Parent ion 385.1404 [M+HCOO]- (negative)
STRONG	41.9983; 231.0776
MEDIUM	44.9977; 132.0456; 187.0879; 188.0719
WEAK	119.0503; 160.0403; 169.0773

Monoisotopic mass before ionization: 340.1423. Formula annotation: C19H20N2O4. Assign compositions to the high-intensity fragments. 231.0776 C12H11N2O3-; 188.0719 C11H10NO2-; 187.0879 C11H11N2O-; 132.0456 C8H6NO-; 44.9977 CHO2-; 41.9983 CNO-. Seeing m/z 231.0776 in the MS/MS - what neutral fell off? C8H10O3. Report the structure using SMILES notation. c1cccc(COC(=O)NC(C)C(=O)NCC(=O)c2ccccc2)c1. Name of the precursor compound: [1-(2-oxo-2-phenyl-ethylcarbamoyl)-ethyl]-carbamic acid benzyl ester. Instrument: Orbitrap ID-X, MSn scans merged into one pseudo-MS2. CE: stepped or merged NCE 15/20/40/60.
